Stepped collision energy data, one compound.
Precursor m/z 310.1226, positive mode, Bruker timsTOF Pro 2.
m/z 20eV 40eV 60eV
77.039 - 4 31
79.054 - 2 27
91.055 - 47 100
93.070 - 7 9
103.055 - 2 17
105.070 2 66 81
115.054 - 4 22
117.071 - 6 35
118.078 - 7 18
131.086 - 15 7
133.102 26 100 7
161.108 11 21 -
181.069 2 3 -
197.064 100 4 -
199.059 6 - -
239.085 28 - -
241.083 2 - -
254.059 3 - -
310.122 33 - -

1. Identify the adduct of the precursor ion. [M+H]+
2. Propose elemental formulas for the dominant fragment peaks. 197.064 C10H13O2S+; 133.102 C10H13+; 131.086 C10H11+; 118.078 C9H10+; 117.071 C9H9+; 115.054 C9H7+; 79.054 C6H7+; 77.039 C6H5+
3. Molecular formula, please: C14H19N3O3S
4. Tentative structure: c1(NS(=O)(=O)c2ccc(C(C)(C)C)cc2)nonc1CC
